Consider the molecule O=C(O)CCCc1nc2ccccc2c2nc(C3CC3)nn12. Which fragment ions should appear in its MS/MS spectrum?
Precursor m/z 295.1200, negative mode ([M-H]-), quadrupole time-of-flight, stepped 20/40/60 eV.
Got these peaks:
142.041:25 154.054:4 156.057:10 180.069:5 199.099:3[C11H11N4-] 223.099:100[C13H11N4-] 251.130:8[C15H15N4-] 295.121:49[C16H15N4O2-]
Collision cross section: 173.0
